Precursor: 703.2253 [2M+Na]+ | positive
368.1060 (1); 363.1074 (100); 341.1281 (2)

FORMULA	C17H16N4O4
INSTRUMENT	Bruker timsTOF Pro 2
COLLISION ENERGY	20/40/60 eV combined
CCS	244.3
